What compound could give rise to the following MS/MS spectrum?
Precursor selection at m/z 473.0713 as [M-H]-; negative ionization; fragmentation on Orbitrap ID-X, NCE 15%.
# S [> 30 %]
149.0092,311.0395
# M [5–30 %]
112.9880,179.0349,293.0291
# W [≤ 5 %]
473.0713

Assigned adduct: [M-H]-. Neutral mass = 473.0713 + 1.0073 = 474.0786 Da.
Mass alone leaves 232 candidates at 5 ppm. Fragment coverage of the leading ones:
C17H18F4O11 +0.1 ppm, 100%
C19H10N10O6 +0.2 ppm, 100%
C22H18O12 -2.6 ppm, 100%
Result: C22H18O12 (-2.6 ppm, RDBE 14). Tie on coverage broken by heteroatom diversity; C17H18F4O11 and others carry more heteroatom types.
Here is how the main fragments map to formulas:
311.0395 C13H11O9-, loss of a caffeoyl unit (C9H6O3)
293.0291 C13H9O8-, loss of C9H8O4
179.0349 C9H7O4-, loss of C13H10O8; caffeate
149.0092 C4H5O6-, loss of C18H12O6
112.9880 C4HO4-, loss of C18H16O8
Portions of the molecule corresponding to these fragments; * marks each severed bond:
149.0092 *OC(C(=O)O)C(O*)C(=O)O
112.9880 *C(C(=O)O)C(*)C(=O)O
Where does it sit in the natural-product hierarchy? Shikimates and Phenylpropanoids; Phenylpropanoids (C6-C3); Cinnamic acids and derivatives
Which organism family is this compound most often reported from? Asteraceae
The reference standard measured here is Chicoric acid, C22H18O12, c1(C=CC(=O)OC(C(=O)O)C(OC(=O)C=Cc2ccc(O)c(O)c2)C(=O)O)ccc(O)c(O)c1.
Stereochemistry: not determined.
